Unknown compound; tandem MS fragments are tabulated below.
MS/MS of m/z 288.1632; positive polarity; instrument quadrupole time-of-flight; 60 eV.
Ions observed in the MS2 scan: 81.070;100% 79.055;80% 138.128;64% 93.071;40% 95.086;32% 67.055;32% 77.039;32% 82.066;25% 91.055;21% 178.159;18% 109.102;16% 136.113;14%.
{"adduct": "[M+H]+", "neutral_mass": "287.1555", "precursor_ion": "C14H26NO3S+", "fragments": "138.128 C9H16N+; 95.086 C7H11+; 93.071 C7H9+; 82.066 C5H8N+; 81.070 C6H9+; 79.055 C6H7+; 77.039 C6H5+; 67.055 C5H7+", "formula": "C14H25NO3S", "rdbe": "3", "groups": "sulfonamide, pyrrolidine", "smiles": "S(=O)(=O)(C1CCOC1C)N1CCC2(CCC(C)C2)C1", "name": "7-methyl-2-[(2-methyloxolan-3-yl)sulfonyl]-2-azaspiro[4.4]nonane"}
